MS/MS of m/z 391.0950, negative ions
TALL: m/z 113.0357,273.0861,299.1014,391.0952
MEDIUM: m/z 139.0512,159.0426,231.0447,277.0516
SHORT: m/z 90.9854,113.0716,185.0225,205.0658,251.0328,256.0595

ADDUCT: [M-H]-
FORMULA: C16H19F3N2O4S
SMILES: C1CN(C(=O)C(C)NC(=O)Cc2ccc(C(F)(F)F)cc2)CCS1(=O)=O
INSTRUMENT: Bruker timsTOF Pro 2
COLLISION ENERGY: 20 eV
CCS: 190.6
